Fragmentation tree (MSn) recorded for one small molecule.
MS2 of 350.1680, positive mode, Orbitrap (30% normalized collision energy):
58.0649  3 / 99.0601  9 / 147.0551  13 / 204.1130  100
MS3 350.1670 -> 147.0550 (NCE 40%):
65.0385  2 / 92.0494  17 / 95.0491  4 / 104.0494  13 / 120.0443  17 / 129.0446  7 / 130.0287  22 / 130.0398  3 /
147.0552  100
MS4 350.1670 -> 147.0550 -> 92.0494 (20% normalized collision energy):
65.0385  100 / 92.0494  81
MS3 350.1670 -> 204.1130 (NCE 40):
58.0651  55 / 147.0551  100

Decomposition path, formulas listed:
C18H22F2N3O2+ -(C10H15F2NO)-> C8H7N2O+ -(C2HNO)-> C6H6N+
C18H22F2N3O2+ -(C7H8F2O)-> C11H14N3O+
Adduct: [M+H]+
Formula: C18H21F2N3O2
Smiles: CCN(Cc1nc2ccccc2c(=O)[nH]1)C(=O)C1CCC(F)(F)CC1
